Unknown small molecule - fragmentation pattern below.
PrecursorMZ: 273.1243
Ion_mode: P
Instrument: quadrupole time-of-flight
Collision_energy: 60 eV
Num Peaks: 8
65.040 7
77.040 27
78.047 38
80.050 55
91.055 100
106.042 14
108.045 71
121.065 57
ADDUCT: [M+H]+
FORMULA: C15H16N2O3
SMILES: COc1cccc(CC(=O)NCc2ncccc2O)c1
